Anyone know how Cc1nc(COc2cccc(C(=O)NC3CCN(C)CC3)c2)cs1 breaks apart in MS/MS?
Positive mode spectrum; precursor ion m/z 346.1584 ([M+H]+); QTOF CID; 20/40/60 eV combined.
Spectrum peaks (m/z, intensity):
- big peaks [30-100%]: 346.1591 [C18H24N3O2S+]
- mid-size peaks [5-30%]: 232.0438 [C12H10NO2S+], 204.0486 [C11H10NOS+], 176.0535 [C10H10NS+], 163.0219, 112.0220 [C5H6NS+], 98.0968 [C6H12N+]
- small peaks [0-5%]: 147.0445 [C9H7O2+], 135.0271, 121.0288 [C7H5O2+], 96.0811 [C6H10N+], 91.0546 [C7H7+], 70.9954
